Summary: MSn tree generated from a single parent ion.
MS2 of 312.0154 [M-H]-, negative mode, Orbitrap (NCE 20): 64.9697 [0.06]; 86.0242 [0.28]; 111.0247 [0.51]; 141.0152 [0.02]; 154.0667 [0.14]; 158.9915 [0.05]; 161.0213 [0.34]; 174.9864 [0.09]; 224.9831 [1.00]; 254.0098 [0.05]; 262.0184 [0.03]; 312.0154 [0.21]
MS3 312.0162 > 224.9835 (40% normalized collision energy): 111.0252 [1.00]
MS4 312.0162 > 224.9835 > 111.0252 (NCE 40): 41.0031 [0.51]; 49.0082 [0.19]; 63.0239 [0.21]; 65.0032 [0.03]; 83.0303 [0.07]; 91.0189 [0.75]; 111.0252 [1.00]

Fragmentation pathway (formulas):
C10H9F3NO5S- -(C3H5NO2)-> C7H4F3O3S- -(CF2O2S)-> C6H4FO-
Formula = C10H10F3NO5S
Smiles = CN(CC(=O)O)S(=O)(=O)c1cc(F)ccc1OC(F)F
Name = 2-[N-methyl-2-(difluoromethoxy)-5-fluorobenzenesulfonamido]acetic acid
